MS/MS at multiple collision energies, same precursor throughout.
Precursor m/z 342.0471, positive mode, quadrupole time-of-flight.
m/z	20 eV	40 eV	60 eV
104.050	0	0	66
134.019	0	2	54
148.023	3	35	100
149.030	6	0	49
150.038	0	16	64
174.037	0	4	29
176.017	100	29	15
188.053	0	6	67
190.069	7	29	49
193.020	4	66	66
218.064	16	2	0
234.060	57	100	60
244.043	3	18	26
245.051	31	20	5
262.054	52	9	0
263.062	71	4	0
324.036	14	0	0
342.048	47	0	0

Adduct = [M+H]+
Formula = C14H15NO5S2
Smiles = c1(C(=O)O)cc2cc(NC(=O)C(C)(C)S(C)(=O)=O)ccc2s1
